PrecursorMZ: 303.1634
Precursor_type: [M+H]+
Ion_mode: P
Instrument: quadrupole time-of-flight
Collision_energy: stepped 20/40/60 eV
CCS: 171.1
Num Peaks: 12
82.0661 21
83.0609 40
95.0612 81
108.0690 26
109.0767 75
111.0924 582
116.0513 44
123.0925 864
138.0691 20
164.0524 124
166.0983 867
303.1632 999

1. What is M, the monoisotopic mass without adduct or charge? 302.1554
2. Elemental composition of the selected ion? C13H21F2N4O2+
3. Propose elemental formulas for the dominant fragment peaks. 164.0524 C6H8F2NO2+, 116.0513 C5H7FNO+, 111.0924 C6H11N2+
4. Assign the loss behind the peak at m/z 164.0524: C7H13N3
5. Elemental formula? C13H20F2N4O2
6. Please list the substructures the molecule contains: urea; pyrrolidine; pyrazole
7. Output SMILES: CCc1nn(C)cc1CNC(=O)N1CCC(OC(F)F)C1
